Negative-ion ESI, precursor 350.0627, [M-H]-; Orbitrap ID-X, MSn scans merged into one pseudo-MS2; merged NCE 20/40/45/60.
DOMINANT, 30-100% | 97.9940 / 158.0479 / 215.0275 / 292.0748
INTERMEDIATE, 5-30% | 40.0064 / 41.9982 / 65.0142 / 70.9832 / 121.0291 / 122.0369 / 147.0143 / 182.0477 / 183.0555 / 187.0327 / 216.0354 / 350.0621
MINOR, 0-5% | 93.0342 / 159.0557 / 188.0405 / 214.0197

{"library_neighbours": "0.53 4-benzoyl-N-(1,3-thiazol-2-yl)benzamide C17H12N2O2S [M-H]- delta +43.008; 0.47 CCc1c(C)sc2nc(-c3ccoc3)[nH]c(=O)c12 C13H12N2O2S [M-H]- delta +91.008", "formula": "C15H17N3O3S2", "diagnostic_ions": "41.9982 = cyanate", "rdbe": "9", "name": "4-methyl-3-(1-pyrrolidinylsulfonyl)-N-(1,3-thiazol-2-yl)benzamide", "smiles": "Cc1ccc(C(=O)Nc2nccs2)cc1S(=O)(=O)N1CCCC1"}
